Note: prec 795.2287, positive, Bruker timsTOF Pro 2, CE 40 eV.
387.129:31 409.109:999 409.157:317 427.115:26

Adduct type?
[2M+Na]+
Neutral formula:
C19H16F2N4O3
Molecular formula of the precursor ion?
C38H32F4N8NaO6+
